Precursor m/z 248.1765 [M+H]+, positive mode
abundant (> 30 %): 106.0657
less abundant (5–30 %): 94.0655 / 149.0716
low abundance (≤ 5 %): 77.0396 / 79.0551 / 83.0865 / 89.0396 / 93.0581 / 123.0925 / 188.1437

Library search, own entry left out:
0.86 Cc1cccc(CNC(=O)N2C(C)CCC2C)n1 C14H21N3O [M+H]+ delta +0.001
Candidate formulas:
C14H21N3O (+3.1 ppm), C12H26NO2P (-3.6 ppm), C13H26ClNO (-4.3 ppm); 5 CHNOPSFCl formulas within 10 ppm
Neutral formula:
C14H21N3O
Give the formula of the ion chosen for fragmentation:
C14H22N3O+
Major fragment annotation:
149.0716 C8H9N2O+, 106.0657 C7H8N+, 94.0655 C6H8N+, 93.0581 C6H7N+, 83.0865 C6H11+, 77.0396 C6H5+
Which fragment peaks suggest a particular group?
77.0396 = phenyl
Structural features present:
aniline nitrogen; urea; benzene ring
Resolved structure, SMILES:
NC(=O)NCc1ccc(NC2CCCCC2)cc1
Instrument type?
Bruker timsTOF Pro 2
CE:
40 eV
Collision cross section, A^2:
165.7
